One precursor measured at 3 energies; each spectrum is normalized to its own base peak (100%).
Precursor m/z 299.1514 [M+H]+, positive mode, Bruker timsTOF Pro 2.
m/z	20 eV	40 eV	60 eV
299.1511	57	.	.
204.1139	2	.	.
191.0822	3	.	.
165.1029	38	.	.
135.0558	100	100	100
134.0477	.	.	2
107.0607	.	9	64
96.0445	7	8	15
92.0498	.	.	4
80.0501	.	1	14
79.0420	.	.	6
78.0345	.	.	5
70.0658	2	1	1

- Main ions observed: 165.1029 C9H13N2O+, 135.0558 C7H7N2O+, 107.0607 C6H7N2+, 96.0445 C5H6NO+, 80.0501 C5H6N+
- Proposed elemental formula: C16H18N4O2
- Give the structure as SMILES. Cc1ccncc1NC(=O)N1CCC(Oc2cccnc2)C1
- Compound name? N-(4-methylpyridin-3-yl)-3-(pyridin-3-yloxy)pyrrolidine-1-carboxamide
